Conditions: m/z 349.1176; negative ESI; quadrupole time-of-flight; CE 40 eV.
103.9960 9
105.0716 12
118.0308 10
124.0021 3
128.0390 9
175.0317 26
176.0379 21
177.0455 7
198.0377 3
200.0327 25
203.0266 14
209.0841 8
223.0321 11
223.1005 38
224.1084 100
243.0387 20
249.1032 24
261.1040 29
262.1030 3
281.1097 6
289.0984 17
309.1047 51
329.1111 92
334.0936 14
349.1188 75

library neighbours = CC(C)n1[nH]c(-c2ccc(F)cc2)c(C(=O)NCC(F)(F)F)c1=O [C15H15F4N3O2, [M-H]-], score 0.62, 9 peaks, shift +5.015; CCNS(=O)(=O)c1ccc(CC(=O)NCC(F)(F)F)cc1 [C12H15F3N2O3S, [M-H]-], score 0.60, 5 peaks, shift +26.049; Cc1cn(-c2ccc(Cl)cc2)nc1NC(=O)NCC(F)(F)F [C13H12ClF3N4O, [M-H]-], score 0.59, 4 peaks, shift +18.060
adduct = [M-H]-
candidate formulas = C18H17F3N2O2 (+1.9 ppm), C10H24F2N4O3S2 (-2.6 ppm), C13H18N8O2S (-7.0 ppm), C18H23ClN2OS (+8.3 ppm); 89 CHNOPSFCl formulas within 10 ppm
formula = C18H17F3N2O2
precursor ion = C18H16F3N2O2-
neutral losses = FH (hydrogen fluoride) to 329.1111
smiles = CCc1ccc(C(=O)Nc2ccc(C(=O)NCC(F)(F)F)cc2)cc1
